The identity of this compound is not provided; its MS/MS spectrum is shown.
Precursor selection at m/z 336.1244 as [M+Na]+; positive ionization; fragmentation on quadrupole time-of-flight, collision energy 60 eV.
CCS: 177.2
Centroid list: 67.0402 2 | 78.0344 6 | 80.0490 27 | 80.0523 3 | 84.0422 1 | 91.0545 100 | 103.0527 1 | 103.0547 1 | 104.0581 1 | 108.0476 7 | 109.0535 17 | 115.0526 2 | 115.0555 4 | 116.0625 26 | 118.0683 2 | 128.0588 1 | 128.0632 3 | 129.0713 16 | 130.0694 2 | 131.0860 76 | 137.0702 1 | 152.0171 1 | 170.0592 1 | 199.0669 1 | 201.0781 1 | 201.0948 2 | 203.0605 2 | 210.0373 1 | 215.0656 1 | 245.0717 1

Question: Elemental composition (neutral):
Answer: C15H23NO4S
Question: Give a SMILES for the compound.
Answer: COCC(CS(=O)(=O)NC1CCCc2ccccc21)OC
